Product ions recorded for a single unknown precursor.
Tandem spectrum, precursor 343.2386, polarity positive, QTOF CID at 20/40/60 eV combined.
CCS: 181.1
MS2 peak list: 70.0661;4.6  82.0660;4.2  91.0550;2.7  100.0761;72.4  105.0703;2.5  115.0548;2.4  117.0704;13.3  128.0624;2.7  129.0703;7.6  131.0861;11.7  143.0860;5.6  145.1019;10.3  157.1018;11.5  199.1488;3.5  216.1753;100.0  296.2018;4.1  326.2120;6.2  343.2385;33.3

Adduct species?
[M+H]+
Formula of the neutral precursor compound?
C21H30N2O2
Connectivity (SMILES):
C1CCc2ccccc2C2(C1)CCCN(C(=O)C1(N)CCOCC1)C2
